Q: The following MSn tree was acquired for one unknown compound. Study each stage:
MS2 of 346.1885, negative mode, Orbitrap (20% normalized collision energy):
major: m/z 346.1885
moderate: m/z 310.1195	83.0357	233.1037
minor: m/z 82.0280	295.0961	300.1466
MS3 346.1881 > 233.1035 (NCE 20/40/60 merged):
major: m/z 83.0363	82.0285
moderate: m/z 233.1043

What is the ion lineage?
C17H24N5O3- -(C6H11NO)-> C11H13N4O2-
{"adduct": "[M-H]-", "formula": "C17H25N5O3", "smiles": "CCOc1cc(CNc2ncn[nH]2)ccc1OCC(=O)NC(C)(C)C"}
